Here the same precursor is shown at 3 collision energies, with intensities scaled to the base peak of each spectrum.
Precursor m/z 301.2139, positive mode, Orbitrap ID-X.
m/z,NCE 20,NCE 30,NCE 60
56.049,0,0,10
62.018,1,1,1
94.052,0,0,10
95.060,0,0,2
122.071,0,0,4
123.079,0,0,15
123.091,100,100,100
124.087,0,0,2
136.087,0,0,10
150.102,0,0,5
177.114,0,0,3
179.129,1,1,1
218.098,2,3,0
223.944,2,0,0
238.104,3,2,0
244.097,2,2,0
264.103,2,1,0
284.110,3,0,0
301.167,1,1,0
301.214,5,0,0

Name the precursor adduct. [M+H]+. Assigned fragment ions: 136.087 C7H10N3+, 123.091 C7H11N2+, 123.079 C6H9N3+. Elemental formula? C16H24N6. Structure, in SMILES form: Cc1nccc(N2CCN(Cc3c(C)nn(C)c3C)CC2)n1. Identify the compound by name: 2-methyl-4-{4-[(1,3,5-trimethyl-1H-pyrazol-4-yl)methyl]piperazin-1-yl}pyrimidine.
